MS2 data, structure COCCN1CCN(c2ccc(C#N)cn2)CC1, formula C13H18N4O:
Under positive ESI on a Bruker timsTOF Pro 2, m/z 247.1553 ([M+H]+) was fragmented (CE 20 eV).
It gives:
m/z:102.0921 rel_int:8 label:C5H12NO+
m/z:146.0719 rel_int:100 label:C8H8N3+
m/z:172.0880 rel_int:37 label:C10H10N3+
m/z:174.1029 rel_int:2 label:C10H12N3+
m/z:186.0909 rel_int:2
m/z:215.1301 rel_int:11 label:C12H15N4+
m/z:247.1563 rel_int:63 label:C13H19N4O+
